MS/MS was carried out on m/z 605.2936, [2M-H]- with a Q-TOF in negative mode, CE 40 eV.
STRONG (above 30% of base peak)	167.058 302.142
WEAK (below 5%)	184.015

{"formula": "C12H19F2N5O2", "fragments": "167.058 C6H7N4O2-", "smiles": "COCc1nnc(CNC(=O)N2CCC(F)(F)CC2C)[nH]1", "name": "4,4-difluoro-N-{[5-(methoxymethyl)-4H-1,2,4-triazol-3-yl]methyl}-2-methylpiperidine-1-carboxamide"}
